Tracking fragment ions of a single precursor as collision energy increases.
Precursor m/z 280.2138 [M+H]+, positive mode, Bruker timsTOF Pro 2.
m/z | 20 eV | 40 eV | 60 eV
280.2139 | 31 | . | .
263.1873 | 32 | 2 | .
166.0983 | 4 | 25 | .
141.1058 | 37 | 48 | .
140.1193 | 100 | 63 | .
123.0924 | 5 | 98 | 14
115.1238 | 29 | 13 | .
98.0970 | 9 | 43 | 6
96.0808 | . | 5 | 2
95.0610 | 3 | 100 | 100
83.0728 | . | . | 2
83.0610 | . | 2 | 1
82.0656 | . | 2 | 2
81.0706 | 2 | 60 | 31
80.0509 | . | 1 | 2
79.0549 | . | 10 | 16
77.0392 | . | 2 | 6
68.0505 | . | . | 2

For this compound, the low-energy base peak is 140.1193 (C7H14N3+) and the high-energy base peak is 95.0610 (C5H7N2+).
1. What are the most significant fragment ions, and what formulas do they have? 263.1873 C14H23N4O+, 166.0983 C8H12N3O+, 140.1193 C7H14N3+, 123.0924 C7H11N2+, 115.1238 C6H15N2+, 98.0970 C6H12N+, 95.0610 C5H7N2+, 81.0706 C6H9+
2. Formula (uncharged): C14H25N5O
3. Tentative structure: n1cc(CCCNC(=O)NC2CCCC2CN)c(C)[nH]1
